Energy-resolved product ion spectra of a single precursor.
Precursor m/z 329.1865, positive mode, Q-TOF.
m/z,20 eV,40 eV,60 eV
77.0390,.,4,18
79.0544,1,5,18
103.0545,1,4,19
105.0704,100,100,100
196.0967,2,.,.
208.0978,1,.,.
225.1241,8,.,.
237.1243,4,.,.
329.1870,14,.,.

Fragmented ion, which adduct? [M+H]+
Q: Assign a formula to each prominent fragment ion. 105.0704 C8H9+, 103.0545 C8H7+, 79.0544 C6H7+, 77.0390 C6H5+
Give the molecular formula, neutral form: C19H24N2O3
SMILES: Cc1ccc(CN2CC(C(=O)N3CC(O)(C4CC4)C3)CC2=O)cc1
Which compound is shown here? 4-(3-cyclopropyl-3-hydroxyazetidine-1-carbonyl)-1-[(4-methylphenyl)methyl]pyrrolidin-2-one
